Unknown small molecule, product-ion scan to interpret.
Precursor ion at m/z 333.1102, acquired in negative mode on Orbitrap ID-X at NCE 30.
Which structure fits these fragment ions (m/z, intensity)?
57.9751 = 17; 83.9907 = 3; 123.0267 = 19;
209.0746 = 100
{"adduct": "[M-H]-", "fragments": "209.0746 C10H13N2OS-, 123.0267 C7H7S-, 57.9751 CNS-", "formula": "C17H22N2OS2", "groups": "lactam; thioether; benzene ring", "smiles": "C(SCc1ccccc1)C1NC(=S)N(C2CCCCC2)C1=O"}
